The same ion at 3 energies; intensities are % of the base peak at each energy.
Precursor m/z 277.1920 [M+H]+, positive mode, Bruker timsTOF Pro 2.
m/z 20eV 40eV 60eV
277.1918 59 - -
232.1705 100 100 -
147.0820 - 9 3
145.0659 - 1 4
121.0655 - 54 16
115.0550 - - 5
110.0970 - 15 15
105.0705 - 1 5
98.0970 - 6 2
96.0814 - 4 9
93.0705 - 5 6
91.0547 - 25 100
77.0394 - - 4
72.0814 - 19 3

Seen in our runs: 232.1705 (C15H22NO+) tops the low-energy scan, 91.0547 (C7H7+) tops the high-energy scan.
Formula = C16H24N2O2
Name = 2-{3-[(2-methoxyphenyl)methyl]piperidin-1-yl}propanamide
Smiles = C1CC(Cc2ccccc2OC)CN(C(C)C(N)=O)C1
